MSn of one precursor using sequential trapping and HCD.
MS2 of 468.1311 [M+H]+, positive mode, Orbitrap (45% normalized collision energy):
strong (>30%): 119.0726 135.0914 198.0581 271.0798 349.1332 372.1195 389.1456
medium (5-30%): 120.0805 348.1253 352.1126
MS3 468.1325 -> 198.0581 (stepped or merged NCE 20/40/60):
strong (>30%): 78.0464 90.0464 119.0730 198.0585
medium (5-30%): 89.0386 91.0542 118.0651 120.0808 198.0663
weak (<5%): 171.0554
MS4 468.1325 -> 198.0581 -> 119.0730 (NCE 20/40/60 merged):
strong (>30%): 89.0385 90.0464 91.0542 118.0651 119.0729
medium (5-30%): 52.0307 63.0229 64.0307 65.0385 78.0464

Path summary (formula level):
C20H21F3N5O3S+ -(C11H9F3N4O)-> C9H12NO2S+ -(CH3O2S)-> C8H9N+
Molecular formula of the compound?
C20H20F3N5O3S
Translate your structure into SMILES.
CN(c1cccc(CNc2nc(Nc3ccc(O)cc3)ncc2C(F)(F)F)c1)S(C)(=O)=O
